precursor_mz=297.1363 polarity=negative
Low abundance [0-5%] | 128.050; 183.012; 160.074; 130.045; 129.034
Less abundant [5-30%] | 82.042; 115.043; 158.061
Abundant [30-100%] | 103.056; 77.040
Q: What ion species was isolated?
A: [M-H]-
Q: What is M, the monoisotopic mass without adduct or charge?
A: 298.1430
Q: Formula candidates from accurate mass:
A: C10H24Cl2N6 (-1.3 ppm), C16H18N4O2 (+2.0 ppm), C9H23FN6S2 (+8.8 ppm); 28 CHNOPSFCl formulas within 10 ppm
Q: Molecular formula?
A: C16H18N4O2
Q: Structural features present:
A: amide; lactam; benzene ring; pyrazole
Q: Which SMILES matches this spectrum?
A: c12ccccc1C(C(=O)Nc1ccnn1CC)CN(C)C2=O
Q: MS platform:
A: Bruker timsTOF Pro 2
Q: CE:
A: 60 eV
Q: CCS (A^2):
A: 172.0
